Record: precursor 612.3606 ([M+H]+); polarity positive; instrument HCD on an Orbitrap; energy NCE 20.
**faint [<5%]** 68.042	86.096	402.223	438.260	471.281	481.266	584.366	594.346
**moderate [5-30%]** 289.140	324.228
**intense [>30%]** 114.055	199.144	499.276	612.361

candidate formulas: C25H51ClF5N7S (-0.3 ppm), C29H49N5O9 (+0.5 ppm), C28H52F6NO4P (-0.8 ppm), C35H47F6NO (-4.7 ppm), C31H57ClF2NO2PS (+4.7 ppm); 143 CHNOPSFCl formulas within 5 ppm
formula: C29H49N5O9
smiles: CCC(C)C1NC(=O)C2CCCN2C(=O)C(CC(O)CO)OC(=O)CCNC(=O)C(C)N(C)C(=O)C(C(C)C)N(C)C1=O
name: Destruxin Ed1
main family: Clavicipitaceae
